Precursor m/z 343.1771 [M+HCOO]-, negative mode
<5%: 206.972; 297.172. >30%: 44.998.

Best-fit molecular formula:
C17H22N4O
Can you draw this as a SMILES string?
CCC(=O)NCc1cccc(-n2cc(C3CCCC3)nn2)c1
MS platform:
Orbitrap ID-X
CE:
merged NCE 15/20/60
